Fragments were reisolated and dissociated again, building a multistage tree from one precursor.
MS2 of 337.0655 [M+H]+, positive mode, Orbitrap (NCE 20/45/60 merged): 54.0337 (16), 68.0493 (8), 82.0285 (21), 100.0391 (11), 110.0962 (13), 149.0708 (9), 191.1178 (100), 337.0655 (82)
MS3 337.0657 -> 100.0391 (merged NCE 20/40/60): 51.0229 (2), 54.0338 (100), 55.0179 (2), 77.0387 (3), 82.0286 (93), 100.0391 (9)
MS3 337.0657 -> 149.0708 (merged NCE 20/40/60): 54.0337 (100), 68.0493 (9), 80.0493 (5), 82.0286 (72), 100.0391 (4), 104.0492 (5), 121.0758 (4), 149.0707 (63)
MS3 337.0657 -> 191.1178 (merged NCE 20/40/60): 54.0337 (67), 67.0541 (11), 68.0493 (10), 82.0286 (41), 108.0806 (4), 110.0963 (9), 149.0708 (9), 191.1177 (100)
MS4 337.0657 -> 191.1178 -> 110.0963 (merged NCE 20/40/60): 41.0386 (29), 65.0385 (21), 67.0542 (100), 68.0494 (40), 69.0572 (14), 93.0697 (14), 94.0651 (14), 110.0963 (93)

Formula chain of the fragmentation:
C14H18BrN4O+ -(C6H9BrN2)-> C8H9N2O+
C14H18BrN4O+ -(C3H3BrN2)-> C11H15N2O+ -(C4H3NO)-> C7H12N+
FORMULA	C14H17BrN4O
SMILES	C(c1cocn1)N1C2CCC1CC(n1cc(Br)cn1)C2
